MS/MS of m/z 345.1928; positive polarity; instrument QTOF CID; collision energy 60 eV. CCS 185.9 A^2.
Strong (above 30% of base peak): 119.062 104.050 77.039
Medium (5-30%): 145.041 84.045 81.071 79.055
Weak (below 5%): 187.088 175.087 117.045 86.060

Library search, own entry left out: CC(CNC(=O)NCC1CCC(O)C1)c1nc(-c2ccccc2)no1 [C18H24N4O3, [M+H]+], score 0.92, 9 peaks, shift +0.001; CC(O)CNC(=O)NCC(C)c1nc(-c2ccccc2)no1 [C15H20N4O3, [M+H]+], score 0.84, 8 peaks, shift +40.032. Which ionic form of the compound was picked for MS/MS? [M+H]+. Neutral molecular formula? C18H24N4O3. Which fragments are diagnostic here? 77.039 = phenyl. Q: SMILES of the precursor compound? CC(CNC(=O)NCCC1(O)CCC1)c1nc(-c2ccccc2)no1.
